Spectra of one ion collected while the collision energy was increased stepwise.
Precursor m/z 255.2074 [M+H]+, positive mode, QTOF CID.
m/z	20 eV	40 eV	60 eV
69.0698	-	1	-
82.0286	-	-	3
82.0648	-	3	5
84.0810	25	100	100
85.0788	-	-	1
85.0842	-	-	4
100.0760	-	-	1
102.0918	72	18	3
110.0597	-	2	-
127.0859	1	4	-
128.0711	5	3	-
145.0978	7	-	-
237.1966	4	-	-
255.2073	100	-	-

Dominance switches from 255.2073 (C14H27N2O2+) to 84.0810 (C5H10N+) across the collision energy range.
{"formula": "C14H26N2O2", "smiles": "CC1CCCC(NC(=O)N2CCCC(O)C2)CC1"}
